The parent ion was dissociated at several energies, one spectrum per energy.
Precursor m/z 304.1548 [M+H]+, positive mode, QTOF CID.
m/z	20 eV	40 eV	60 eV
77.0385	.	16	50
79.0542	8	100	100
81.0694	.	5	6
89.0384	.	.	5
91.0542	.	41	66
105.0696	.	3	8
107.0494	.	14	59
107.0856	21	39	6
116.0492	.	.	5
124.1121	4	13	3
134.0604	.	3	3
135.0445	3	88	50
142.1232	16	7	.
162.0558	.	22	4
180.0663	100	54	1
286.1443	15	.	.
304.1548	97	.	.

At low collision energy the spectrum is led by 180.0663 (C9H10NO3+); at high energy, 79.0542 (C6H7+) takes over.
FORMULA	C17H21NO4
SMILES	O=C(Cc1ccc(C(=O)O)cc1)NC1CC2CCC(C1)C2O
